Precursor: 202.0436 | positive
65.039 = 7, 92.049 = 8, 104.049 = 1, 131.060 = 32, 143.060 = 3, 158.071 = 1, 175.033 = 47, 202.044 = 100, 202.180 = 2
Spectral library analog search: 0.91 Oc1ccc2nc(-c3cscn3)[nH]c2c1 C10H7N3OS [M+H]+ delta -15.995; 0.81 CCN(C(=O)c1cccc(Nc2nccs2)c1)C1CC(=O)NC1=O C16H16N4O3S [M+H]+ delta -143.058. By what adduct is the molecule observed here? [M+H]+. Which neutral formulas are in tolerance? C4H6F3N3O3 (+1.0 ppm), C10H7N3S (+1.3 ppm), C7H8FN3OS (-4.4 ppm); 7 CHNOPSFCl formulas within 5 ppm. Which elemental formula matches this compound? C10H7N3S. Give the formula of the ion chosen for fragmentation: C10H8N3S+. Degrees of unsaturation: 9. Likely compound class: Benzimidazoles. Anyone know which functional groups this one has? benzene ring, imidazole, thiazole. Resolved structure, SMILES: c1ccc2[nH]c(-c3cscn3)nc2c1. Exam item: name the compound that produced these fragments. thiabendazole. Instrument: Orbitrap ID-X. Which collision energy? stepped or merged NCE 20/60.
